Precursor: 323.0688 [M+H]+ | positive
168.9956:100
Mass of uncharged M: 322.0623. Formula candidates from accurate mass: C8H17Cl2FN4O4 (+1.4 ppm), C14H14N2O5S (-2.5 ppm), C10H17ClF2O7 (-4.9 ppm), C9H12ClFN6O4 (+7.0 ppm); 92 CHNOPSFCl formulas within 10 ppm. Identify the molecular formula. C14H14N2O5S. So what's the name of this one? methyl 5-[cyclopropyl(2,5-dioxopyrrolidin-3-yl)carbamoyl]thiophene-2-carboxylate. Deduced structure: COC(=O)c1ccc(C(=O)N(C2CC2)C2CC(=O)NC2=O)s1. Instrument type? Bruker timsTOF Pro 2. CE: 20 eV. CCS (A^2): 247.1.
